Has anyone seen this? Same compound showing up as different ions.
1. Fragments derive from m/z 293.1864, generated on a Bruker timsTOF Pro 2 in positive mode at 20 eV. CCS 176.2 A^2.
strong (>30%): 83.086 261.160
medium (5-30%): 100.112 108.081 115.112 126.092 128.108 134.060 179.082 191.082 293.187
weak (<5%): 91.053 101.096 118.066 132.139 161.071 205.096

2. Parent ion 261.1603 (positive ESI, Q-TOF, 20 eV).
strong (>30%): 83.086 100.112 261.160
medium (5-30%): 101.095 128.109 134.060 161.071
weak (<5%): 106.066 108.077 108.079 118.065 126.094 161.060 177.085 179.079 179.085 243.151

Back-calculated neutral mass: 292.1791 from 293.1864 as [M+H]+, 292.1792 from 261.1603 as [M+H-CH3OH]+.
{"formula": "C16H24N2O3", "fragments": "from the [M+H-CH3OH]+ precursor, 134.060 C8H8NO+, 128.109 C7H14NO+, 101.095 C6H13O+, 100.112 C6H14N+, 83.086 C6H11+", "name": "N-(1-methoxyhexan-2-yl)-N'-(2-methylphenyl)ethanediamide", "smiles": "CCCCC(COC)NC(=O)C(=O)Nc1ccccc1C"}
